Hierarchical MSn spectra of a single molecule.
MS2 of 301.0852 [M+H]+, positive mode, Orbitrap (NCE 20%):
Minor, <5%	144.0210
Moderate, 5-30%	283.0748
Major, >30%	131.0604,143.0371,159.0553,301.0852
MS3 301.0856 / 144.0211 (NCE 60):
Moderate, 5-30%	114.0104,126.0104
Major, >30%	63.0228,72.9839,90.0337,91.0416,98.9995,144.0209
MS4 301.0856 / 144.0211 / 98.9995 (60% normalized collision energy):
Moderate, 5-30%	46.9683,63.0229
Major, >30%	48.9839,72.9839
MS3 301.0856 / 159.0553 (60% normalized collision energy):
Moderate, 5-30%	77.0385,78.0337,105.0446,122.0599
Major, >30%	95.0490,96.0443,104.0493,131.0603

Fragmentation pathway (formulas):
C15H14ClN4O+, minus C6H7ClN2 gives C9H7N2O+
Candidate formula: C15H13ClN4O
In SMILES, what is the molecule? O=C(Cc1c[nH]c2ncccc12)NCc1cc(Cl)ccn1
